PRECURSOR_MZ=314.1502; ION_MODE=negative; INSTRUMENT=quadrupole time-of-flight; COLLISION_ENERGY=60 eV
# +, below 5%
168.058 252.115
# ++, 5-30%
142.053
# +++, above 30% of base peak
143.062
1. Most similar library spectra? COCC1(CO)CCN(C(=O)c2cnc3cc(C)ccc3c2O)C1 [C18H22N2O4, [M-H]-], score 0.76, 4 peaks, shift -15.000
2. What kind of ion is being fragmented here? [M-H]-
3. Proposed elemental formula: C17H21N3O3
4. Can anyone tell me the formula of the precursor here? C17H20N3O3-
5. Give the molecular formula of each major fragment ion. 252.115 C15H14N3O-; 168.058 C10H6N3-; 143.062 C9H7N2-; 142.053 C9H6N2-
6. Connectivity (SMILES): COC1(CNC(=O)c2c[nH]c(-c3ccccc3)n2)CCOCC1
7. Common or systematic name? N-[(4-methoxyoxan-4-yl)methyl]-2-phenyl-1H-imidazole-4-carboxamide
